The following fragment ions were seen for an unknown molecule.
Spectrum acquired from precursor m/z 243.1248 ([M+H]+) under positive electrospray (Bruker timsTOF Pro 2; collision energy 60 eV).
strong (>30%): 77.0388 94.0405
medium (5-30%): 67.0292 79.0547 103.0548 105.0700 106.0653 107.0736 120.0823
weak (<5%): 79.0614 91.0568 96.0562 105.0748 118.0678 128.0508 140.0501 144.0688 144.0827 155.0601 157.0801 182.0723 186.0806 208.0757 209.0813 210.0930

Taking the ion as [M+H]+, the neutral mass is 243.1248 - 1.0073 = 242.1175 Da.
13 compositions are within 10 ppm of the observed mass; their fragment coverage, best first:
C13H14N4O +3.1 ppm, 95%
C10H15FN4O2 -1.6 ppm, 93%
C11H19N2O2P -3.7 ppm, 91%
Result: C13H14N4O (+3.1 ppm, RDBE 9). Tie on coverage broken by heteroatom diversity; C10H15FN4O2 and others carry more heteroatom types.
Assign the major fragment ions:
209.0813 C12H9N4+, loss of CH6O
208.0757 C12H8N4+, loss of CH7O
120.0823 C8H10N+, loss of C5H5N3O
107.0736 C7H9N+, loss of C6H6N3O
106.0653 C7H8N+, loss of C6H7N3O
105.0700 C8H9+, loss of C5H6N4O
103.0548 C8H7+, loss of C5H8N4O
94.0405 C4H4N3+, loss of C9H11NO
77.0388 C6H5+, loss of C7H10N4O; phenyl
Cleavage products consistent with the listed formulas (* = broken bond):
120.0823 *Nc1cc(C)cc(C)c1
105.0700 *c1cc(C)cc(C)c1
103.0548 *c1cc(C)cc(C)c1
94.0405 *c1nccnc1N
Candidate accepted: Cc1cc(C)cc(NC(=O)c2nccnc2N)c1, C13H14N4O.
